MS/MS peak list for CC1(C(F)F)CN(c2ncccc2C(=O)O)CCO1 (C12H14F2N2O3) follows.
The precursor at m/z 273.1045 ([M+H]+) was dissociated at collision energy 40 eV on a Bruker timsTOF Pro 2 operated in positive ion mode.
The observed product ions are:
mass/charge|rel. int.|assignment
78.035|37|
106.029|28|C6H4NO+
119.061|23|C7H7N2+
147.056|100|
171.056|53|
185.072|37|
205.078|22|C11H10FN2O+
215.082|71|C12H11N2O2+
